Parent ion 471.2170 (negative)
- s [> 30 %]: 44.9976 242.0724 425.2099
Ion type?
[M+HCOO]-
Elemental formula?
C22H27FN6O2
Precursor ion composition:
C23H28FN6O4-
Write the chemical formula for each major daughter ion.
425.2099 C22H26FN6O2-
What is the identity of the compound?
N-[2-(4-ETHYLPIPERAZIN-1-YL)ETHYL]-2-[3-(4-FLUOROPHENYL)-2-OXO-1H,2H,3H-IMIDAZO[4,5-B]PYRIDIN-1-YL]ACETAMIDE
Output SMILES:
CCN1CCN(CCNC(=O)Cn2c(=O)n(-c3ccc(F)cc3)c3ncccc32)CC1
Which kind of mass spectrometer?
Orbitrap ID-X
CE:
NCE 20%
